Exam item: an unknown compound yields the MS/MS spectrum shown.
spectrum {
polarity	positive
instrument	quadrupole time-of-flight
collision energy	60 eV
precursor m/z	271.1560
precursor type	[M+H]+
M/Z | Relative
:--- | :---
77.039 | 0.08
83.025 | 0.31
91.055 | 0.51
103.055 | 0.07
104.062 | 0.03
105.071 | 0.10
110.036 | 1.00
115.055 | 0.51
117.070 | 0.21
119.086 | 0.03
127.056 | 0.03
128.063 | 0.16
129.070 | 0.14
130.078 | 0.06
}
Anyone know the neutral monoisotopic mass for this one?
270.1481
Which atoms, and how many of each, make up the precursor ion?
C15H19N4O+
Assign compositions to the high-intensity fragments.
128.063 C10H8+; 117.070 C9H9+; 115.055 C9H7+; 110.036 C4H4N3O+; 91.055 C7H7+
What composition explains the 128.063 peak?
C10H8+
What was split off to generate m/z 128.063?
C5H11N4O
Characteristic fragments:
91.055 = benzyl/tropylium; 77.039 = phenyl
Determine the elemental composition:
C15H18N4O
Equivalents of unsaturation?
9
Structural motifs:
amide, benzene ring
Suggested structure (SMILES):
Cn1cnc(C(=O)N2CCCc3ccccc3CC2)n1
